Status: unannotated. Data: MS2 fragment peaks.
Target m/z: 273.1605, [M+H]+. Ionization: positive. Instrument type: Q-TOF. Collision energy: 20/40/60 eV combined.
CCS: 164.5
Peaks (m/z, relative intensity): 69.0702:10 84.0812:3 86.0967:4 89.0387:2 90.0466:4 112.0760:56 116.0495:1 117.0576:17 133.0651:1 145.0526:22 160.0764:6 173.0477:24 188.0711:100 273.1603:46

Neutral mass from [M+H]+: 273.1605 - 1.0073 = 272.1532 Da.
My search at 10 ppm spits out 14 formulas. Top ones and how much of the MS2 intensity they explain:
C7H22FN6O2P +2.3 ppm, 51%
C16H20N2O2 +2.7 ppm, 100%
C9H17FN8O +8.4 ppm, 47%
Most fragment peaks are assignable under C16H20N2O2, so it is kept (+2.7 ppm, RDBE 8).
Product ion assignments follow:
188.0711 C11H10NO2+, loss of piperidine (C5H11N)
173.0477 C10H7NO2+, loss of C6H14N
160.0764 C10H10NO+, loss of C6H11NO
145.0526 C9H7NO+, loss of C7H14NO
117.0576 C8H7N+, loss of C8H14NO2
112.0760 C6H10NO+, loss of C10H11NO
86.0967 C5H12N+, loss of C11H9NO2
69.0702 C5H9+, loss of C11H12N2O2
Observed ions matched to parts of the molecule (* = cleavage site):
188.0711 *C(=O)c1c(C)[nH]c2ccc(OC)cc12
160.0764 *c1c(C)[nH]c2ccc(OC)cc12
112.0760 *C(=O)N1CCCCC1
86.0967 *N1CCCCC1
These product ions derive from COc1ccc2[nH]c(C)c(C(=O)N3CCCCC3)c2c1, molecular formula C16H20N2O2.
